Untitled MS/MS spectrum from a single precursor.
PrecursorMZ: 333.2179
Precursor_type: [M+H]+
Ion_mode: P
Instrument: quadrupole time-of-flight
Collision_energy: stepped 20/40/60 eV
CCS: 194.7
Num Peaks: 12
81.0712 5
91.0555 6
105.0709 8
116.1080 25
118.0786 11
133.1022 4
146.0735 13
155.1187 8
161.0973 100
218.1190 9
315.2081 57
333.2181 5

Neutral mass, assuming [M+H]+: 333.2179 - 1.0073 = 332.2106 Da.
19 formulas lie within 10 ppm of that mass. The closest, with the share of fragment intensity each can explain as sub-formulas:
C19H28N2O3 +1.9 ppm, 95%
C13H29N6O2P +5.0 ppm, 54%
C12H25FN8O2 +6.5 ppm, 55%
C15H24N8O +10.0 ppm, 69%
The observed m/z 315.2081 matches C19H27N2O2+, which is contained in C19H28N2O3 and absent from C15H24N8O.
C19H28N2O3 was retained as the molecular formula: +1.9 ppm, RDBE 7, best fragment agreement.
The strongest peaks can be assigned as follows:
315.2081 C19H27N2O2+, loss of water (H2O)
161.0973 C11H13O+, loss of C8H16N2O2
146.0735 C10H10O+, loss of C9H19N2O2
118.0786 C9H10+, loss of C10H19N2O3
116.1080 C6H14NO+, loss of C13H15NO2
Answer: C19H28N2O3, CC(C)(C)c1ccc(C(=O)NCC(=O)NC2CCCC2CO)cc1
